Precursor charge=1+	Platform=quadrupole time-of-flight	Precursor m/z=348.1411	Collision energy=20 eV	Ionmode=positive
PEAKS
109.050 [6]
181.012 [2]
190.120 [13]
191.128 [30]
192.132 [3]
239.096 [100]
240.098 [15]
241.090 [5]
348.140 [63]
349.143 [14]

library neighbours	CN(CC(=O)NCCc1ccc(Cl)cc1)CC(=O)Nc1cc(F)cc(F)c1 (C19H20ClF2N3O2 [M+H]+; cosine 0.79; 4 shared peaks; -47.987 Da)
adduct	[M+Na]+
formula	C17H24FNO2S
name	N-(cyclohexylmethyl)-2-[(2-fluorophenyl)methanesulfinyl]propanamide
smiles	CC(C(=O)NCC1CCCCC1)S(=O)Cc1ccccc1F
